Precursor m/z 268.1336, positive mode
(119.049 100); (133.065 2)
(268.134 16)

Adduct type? [M+H]+
Give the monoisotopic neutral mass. 267.1259
Possible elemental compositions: C9H19ClFN5O (+0.4 ppm), C17H17NO2 (+1.5 ppm), C7H15F2N7O2 (+3.0 ppm), C9H21N3O4S (+3.9 ppm); 10 CHNOPSFCl formulas within 5 ppm
Formula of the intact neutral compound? C17H17NO2
Label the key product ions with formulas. 119.049 C8H7O+
Resolved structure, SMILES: Cc1cccc(C(=O)NC2COc3ccccc3C2)c1
Instrument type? Orbitrap ID-X
CE: NCE 20
